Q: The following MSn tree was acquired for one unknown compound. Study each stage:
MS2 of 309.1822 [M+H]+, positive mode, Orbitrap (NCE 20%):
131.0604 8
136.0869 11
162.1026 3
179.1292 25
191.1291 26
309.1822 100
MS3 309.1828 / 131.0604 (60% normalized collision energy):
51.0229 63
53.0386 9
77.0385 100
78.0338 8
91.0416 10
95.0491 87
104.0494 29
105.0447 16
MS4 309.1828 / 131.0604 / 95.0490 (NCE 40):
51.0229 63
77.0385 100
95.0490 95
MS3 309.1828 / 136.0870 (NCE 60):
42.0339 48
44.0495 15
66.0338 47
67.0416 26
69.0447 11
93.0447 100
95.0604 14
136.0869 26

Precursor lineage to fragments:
C17H21N6+, minus C9H14N4 gives C8H7N2+
C17H21N6+, minus C10H11N3 gives C7H10N3+
Question: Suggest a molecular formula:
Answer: C17H20N6
Question: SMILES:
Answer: Cc1nccc(N2CCN(Cc3nc4ccccc4[nH]3)CC2)n1
